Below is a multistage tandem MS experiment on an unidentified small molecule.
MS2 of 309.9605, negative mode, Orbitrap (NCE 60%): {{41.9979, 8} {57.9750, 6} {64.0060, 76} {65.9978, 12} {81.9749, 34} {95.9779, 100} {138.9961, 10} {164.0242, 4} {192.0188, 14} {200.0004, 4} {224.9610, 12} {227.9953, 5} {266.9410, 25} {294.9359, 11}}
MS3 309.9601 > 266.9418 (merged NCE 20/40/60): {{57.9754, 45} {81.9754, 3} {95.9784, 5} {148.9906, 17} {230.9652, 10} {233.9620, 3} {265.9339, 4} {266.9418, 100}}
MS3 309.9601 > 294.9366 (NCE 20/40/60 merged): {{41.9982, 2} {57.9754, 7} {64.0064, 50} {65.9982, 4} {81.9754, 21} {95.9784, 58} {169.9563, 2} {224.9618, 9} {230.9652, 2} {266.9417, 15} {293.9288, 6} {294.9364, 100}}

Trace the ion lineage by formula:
C12H6Cl2N3OS- -(C2H3O)-> C10H3Cl2N3S-
C12H6Cl2N3OS- -(CH3)-> C11H3Cl2N3OS-
Which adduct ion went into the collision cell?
[M-H]-
Best-fit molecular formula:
C12H7Cl2N3OS
Tentative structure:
CSc1nc(-c2ccc(Cl)cc2Cl)[nH]c(=O)c1C#N
